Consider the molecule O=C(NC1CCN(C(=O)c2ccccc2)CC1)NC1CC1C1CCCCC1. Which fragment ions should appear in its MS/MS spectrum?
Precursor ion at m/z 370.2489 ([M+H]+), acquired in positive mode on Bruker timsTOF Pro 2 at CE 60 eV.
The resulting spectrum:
105.034   100 <C7H5O+> | 81.070   16 <C6H9+> | 79.055   5 <C6H7+> | 77.039   38 <C6H5+>
